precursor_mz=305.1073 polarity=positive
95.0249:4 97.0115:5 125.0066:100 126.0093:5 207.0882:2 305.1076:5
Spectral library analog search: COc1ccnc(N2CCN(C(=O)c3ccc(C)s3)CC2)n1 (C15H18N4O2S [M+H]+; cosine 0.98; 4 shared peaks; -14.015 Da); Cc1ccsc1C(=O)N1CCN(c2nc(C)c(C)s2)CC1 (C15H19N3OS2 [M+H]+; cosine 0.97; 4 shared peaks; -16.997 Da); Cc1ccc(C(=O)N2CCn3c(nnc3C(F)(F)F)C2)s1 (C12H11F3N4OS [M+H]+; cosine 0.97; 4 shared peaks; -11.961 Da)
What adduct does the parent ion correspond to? [M+H]+
Formula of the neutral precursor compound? C14H16N4O2S
Identify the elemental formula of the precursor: C14H17N4O2S+
Assign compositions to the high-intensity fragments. 125.0066 C6H5OS+, 97.0115 C5H5S+, 95.0249 C4H3N2O+
Any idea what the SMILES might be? Cc1ccc(C(=O)N2CCN(C(=O)c3cc[nH]n3)CC2)s1
Instrument: Bruker timsTOF Pro 2
Energy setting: stepped 20/40/60 eV
Collision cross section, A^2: 169.3
